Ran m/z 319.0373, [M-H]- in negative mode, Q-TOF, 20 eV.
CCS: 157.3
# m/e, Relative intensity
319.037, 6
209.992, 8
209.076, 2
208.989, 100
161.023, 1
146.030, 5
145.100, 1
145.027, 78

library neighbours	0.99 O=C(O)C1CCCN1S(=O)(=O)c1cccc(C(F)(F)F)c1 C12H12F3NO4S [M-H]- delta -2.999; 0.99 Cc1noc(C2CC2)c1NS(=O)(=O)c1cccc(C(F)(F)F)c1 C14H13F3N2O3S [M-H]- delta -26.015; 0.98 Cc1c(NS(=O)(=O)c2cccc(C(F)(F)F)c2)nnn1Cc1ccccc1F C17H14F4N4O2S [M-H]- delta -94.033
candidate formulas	C12H11F3N2O3S (+1.0 ppm), C13H10FN4O3P (-9.0 ppm), C7H18ClN4O4PS (-9.1 ppm); 96 CHNOPSFCl formulas within 10 ppm
formula	C12H11F3N2O3S
fragments	208.989 C7H4F3O2S-; 145.027 C7H4F3-
groups	sulfonamide; benzene ring; trifluoromethyl
name	N-(3,5-dimethyl-1,2-oxazol-4-yl)-2-(trifluoromethyl)benzene-1-sulfonamide
smiles	Cc1noc(C)c1NS(=O)(=O)c1ccccc1C(F)(F)F
